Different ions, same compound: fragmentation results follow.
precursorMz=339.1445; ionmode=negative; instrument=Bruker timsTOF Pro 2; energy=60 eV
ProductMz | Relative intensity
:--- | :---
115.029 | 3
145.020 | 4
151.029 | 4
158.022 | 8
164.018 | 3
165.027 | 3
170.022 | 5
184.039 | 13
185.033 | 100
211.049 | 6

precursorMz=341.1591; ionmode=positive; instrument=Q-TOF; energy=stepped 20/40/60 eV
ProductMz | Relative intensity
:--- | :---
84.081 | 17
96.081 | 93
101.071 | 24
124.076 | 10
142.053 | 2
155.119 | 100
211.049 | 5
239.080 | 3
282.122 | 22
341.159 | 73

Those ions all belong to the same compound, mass 340.1518 from 339.1445 as [M-H]-, 340.1518 from 341.1591 as [M+H]+.
From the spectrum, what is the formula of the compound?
C16H19F3N4O
Which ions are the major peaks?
from the [M-H]- precursor, 211.049 C10H6F3N2-; 185.033 C8H4F3N2-; 184.039 C9H5F3N-; 170.022 C8H3F3N-; 158.022 C7H3F3N-
Can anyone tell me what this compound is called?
2-(4-{[4-cyano-3-(trifluoromethyl)phenyl]amino}piperidin-1-yl)-N-methylacetamide
Molecular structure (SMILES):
CNC(=O)CN1CCC(Nc2ccc(C#N)c(C(F)(F)F)c2)CC1
